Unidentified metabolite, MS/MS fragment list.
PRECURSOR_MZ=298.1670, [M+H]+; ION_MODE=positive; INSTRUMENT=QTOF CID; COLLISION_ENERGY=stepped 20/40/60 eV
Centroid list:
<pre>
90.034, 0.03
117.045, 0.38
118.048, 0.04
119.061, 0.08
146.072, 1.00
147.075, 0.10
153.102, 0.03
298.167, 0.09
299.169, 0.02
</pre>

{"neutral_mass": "297.1590", "precursor_ion": "C16H20N5O+", "fragments": "146.072 C8H8N3+, 119.061 C7H7N2+, 117.045 C7H5N2+", "formula": "C16H19N5O", "rdbe": "10", "groups": "aniline nitrogen; pyridine; pyrazole", "smiles": "Cn1nccc1C1OCCC1CNc1cc2cc[nH]c2cn1"}
